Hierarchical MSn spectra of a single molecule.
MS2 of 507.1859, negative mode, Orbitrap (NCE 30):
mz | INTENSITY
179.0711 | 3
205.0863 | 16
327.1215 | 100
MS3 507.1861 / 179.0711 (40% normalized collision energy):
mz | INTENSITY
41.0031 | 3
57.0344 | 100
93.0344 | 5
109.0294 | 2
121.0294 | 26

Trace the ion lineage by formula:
C25H31O11-, minus C15H20O8 gives C10H11O3-
Ion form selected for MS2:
[M-H]-
Based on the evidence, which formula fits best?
C25H32O11
Which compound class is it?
Linear diarylheptanoids
Structure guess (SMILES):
O=C(CCc1ccc(O)c(O)c1)CC(CCc1ccc(O)c(O)c1)OC1OC(CO)C(O)C(O)C1O
Identify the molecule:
Hirsutanonol5-O-glucoside
Most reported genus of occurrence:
Alnus
